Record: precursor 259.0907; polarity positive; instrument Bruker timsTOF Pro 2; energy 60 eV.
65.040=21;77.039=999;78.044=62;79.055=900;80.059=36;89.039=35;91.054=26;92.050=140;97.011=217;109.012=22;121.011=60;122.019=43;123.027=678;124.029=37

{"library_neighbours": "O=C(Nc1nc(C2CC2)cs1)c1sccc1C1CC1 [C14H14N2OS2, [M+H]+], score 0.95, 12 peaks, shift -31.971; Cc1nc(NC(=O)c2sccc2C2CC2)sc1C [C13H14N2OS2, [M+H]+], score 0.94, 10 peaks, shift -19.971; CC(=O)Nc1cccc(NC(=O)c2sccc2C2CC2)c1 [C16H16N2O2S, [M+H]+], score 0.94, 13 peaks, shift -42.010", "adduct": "[M+H]+", "candidate_formulas": "C11H15FN2O2S (-1.6 ppm), C14H14N2OS (+2.9 ppm), C11H12F6 (-3.5 ppm), C9H20FO3PS (-8.0 ppm); 27 CHNOPSFCl formulas within 10 ppm", "formula": "C14H14N2OS", "fragments": "123.027 C7H7S+; 97.011 C5H5S+; 77.039 C6H5+", "smiles": "Cc1ccnc(NC(=O)c2sccc2C2CC2)c1"}
